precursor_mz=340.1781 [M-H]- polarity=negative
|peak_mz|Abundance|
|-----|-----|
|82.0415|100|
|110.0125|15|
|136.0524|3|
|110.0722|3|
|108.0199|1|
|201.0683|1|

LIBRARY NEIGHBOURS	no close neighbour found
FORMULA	C18H23N5O2
PRECURSOR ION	C18H22N5O2-
FRAGMENTS	136.0524 C6H6N3O-, 82.0415 C3H4N3-
GROUPS	amide, tertiary amine, benzene ring, pyrrolidine, pyrazole
SMILES	CCn1nccc1NC(=O)C1CCC(C(N)=O)N1Cc1ccccc1
INSTRUMENT	Bruker timsTOF Pro 2
COLLISION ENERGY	60 eV
CCS	185.4
